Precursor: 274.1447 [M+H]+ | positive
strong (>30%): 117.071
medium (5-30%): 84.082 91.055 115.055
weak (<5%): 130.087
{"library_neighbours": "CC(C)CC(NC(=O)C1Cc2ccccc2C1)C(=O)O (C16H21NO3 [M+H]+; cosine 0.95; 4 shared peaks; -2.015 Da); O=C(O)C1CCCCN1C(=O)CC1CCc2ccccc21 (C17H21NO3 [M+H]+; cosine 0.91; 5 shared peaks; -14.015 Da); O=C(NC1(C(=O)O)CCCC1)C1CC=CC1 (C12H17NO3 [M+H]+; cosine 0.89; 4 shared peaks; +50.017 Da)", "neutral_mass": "273.1365", "candidate_formulas": "C11H22F3NOS (0.0 ppm), C8H21ClFN5O2 (+2.4 ppm), C16H19NO3 (+3.4 ppm); 15 CHNOPSFCl formulas within 10 ppm", "formula": "C16H19NO3", "smiles": "O=C(NC1(C(=O)O)CCCC1)C1CCc2ccccc21", "instrument": "Bruker timsTOF Pro 2", "collision_energy": "40 eV"}
